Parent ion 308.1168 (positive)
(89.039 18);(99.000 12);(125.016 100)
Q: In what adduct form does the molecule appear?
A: [M+H]+
Q: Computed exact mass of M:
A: 307.1088
Q: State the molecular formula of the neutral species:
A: C15H18ClN3O2
Q: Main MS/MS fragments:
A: 125.016 C7H6Cl+; 89.039 C7H5+
Q: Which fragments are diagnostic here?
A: 125.016 = chlorobenzyl
Q: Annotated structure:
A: Cn1cc(OC2CN(Cc3cccc(Cl)c3)CC2O)cn1
Q: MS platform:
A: Bruker timsTOF Pro 2
Q: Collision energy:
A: 60 eV
Q: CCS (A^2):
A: 175.3
